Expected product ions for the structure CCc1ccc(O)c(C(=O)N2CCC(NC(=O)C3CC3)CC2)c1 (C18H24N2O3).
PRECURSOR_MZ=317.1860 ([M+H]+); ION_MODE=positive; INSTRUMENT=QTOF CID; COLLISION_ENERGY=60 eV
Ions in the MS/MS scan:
- Large (30-100%): 77.0391 149.0600 91.0547 103.0547 84.0812
- Medium (5-30%): 121.0655 93.0703 69.0341
- Small (0-5%): 101.1082 102.0473 106.0418
